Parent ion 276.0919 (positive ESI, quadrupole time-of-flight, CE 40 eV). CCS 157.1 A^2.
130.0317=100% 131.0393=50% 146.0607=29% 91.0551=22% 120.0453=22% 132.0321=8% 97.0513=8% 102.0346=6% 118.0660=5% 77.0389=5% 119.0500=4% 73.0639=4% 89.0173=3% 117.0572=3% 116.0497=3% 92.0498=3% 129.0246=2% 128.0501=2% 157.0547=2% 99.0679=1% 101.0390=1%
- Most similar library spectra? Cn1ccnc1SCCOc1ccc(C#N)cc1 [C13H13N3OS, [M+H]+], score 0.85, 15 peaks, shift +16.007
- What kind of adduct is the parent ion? [M+H]+
- what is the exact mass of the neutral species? 275.0841
- Formula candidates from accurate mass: C12H13N5OS (+2.0 ppm), C9H14FN5O2S (-2.2 ppm), C9H11F6N3 (-4.0 ppm), C9H19F2NO2S2 (+7.6 ppm); 31 CHNOPSFCl formulas within 10 ppm
- Empirical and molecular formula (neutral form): C12H13N5OS
- Annotated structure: Cn1c(N)nnc1SCCOc1ccccc1C#N
